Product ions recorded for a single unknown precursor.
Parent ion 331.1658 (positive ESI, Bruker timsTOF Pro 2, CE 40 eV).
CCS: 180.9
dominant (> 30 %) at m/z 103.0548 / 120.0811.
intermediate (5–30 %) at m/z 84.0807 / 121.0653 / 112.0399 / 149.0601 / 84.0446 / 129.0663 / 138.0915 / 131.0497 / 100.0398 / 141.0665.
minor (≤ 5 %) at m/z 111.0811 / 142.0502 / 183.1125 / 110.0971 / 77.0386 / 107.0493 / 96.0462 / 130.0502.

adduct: [M+H]+
neutral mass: 330.1580
formula: C18H22N2O4
rdbe: 9
smiles: CC(NC(=O)C1CC(=O)N(CC2CC2)C1)(C(=O)O)c1ccccc1
